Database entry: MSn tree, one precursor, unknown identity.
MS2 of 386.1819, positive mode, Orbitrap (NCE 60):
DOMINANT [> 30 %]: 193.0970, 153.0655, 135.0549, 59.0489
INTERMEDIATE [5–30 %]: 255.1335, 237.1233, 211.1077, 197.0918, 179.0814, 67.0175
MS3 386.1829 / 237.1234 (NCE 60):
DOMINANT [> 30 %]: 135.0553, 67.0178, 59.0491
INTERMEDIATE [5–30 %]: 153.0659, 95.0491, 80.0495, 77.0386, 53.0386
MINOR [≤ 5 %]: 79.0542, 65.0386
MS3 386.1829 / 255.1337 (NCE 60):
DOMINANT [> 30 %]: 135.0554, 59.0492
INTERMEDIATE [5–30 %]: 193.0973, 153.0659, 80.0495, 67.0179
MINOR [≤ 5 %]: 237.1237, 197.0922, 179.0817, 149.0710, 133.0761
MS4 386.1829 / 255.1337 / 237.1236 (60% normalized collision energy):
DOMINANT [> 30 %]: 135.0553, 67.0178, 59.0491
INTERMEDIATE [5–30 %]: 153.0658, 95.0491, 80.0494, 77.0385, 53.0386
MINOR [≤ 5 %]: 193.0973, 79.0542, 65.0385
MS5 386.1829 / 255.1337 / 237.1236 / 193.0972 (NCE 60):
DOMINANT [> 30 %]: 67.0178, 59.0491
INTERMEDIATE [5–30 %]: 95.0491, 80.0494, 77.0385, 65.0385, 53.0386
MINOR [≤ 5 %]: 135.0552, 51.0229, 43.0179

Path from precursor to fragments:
C19H24N5O4+, minus C7H7N3O gives C12H17N2O3+
Fragmented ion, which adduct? [M+H]+. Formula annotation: C19H23N5O4. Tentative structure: COCCn1nc(C(=O)N2CC(=O)Nc3cnccc32)c2c1C(C)OC(C)C2.
